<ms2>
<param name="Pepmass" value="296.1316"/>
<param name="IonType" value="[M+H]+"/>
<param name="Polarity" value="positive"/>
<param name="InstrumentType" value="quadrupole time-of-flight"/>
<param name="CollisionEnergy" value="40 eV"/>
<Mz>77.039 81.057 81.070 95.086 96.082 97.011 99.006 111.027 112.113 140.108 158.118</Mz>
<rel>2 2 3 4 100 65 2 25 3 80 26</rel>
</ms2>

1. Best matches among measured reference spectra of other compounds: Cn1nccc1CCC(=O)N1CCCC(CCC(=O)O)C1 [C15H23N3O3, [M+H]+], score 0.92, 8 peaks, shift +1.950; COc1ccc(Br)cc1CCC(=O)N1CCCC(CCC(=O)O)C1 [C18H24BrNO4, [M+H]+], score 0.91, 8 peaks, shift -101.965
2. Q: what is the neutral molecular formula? C15H21NO3S
3. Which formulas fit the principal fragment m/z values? 140.108 C8H14NO+, 97.011 C5H5S+, 96.082 C6H10N+
4. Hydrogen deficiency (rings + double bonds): 6
5. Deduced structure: O=C(O)CCC1CCCN(C(=O)CCc2ccsc2)C1
